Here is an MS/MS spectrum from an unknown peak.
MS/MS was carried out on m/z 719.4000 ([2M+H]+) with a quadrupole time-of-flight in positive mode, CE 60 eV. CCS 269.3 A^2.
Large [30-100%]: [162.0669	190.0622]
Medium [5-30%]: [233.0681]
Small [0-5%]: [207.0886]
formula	C18H25N5O3
smiles	Cc1nn(CC(=O)NC(=O)NC2CCCC(C)C2C)c(=O)c(C#N)c1C
